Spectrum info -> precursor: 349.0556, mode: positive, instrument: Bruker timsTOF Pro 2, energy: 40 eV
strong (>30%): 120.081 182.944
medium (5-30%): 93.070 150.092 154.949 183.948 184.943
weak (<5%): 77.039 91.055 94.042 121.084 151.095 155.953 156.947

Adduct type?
[M+H]+
What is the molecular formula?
C16H17BrN2O2
Annotated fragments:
182.944 C7H4BrO+, 150.092 C9H12NO+, 120.081 C8H10N+
What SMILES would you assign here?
COc1c(C)cnc(CNC(=O)c2ccccc2Br)c1C
